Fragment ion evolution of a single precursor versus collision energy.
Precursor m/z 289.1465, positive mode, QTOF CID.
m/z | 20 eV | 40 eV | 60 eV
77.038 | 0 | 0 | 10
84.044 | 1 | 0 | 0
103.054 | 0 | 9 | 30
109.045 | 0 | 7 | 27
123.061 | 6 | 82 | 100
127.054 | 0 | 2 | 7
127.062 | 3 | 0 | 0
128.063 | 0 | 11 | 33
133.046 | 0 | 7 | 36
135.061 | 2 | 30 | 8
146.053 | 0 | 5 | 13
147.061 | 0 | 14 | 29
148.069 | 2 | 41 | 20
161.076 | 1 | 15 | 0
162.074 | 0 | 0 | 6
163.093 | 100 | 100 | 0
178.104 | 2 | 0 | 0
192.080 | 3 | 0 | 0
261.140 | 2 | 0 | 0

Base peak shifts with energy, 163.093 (C11H12F+) first, then 123.061 (C8H8F+) at the top of the ramp.
{"adduct": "[M+H]+", "formula": "C15H17FN4O", "name": "N-[cyclopropyl(4-fluoro-3-methylphenyl)methyl]-1-methyl-1H-1,2,3-triazole-4-carboxamide", "smiles": "Cc1cc(C(NC(=O)c2cn(C)nn2)C2CC2)ccc1F"}
